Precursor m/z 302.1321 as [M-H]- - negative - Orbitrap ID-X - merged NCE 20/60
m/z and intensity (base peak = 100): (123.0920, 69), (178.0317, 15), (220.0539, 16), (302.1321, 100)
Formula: C16H21N3OS
Fragments: 220.0539 C10H10N3OS-
Smiles: O=c1[nH]c(NC2CCCCC2)nc2sc3c(c12)CCCC3
